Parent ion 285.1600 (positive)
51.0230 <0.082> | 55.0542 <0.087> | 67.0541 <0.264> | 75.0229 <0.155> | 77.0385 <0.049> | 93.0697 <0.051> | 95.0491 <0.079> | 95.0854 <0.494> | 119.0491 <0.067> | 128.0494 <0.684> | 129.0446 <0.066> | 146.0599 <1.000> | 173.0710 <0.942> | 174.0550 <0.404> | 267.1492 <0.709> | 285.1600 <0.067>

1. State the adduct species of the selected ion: [M+H]+
2. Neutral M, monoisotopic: 284.1525
3. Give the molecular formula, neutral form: C17H20N2O2
4. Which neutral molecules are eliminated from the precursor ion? H2O (water) to 267.1492
5. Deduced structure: O=C(NCC1(O)CCCCC1)c1ccc2ccccc2n1
6. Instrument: Orbitrap ID-X, MSn scans merged into one pseudo-MS2
7. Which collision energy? NCE 15/20/40/60 merged
